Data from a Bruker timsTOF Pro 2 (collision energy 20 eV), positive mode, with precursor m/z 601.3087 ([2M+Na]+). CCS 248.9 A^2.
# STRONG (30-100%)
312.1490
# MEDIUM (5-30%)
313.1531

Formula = C16H20FN3O
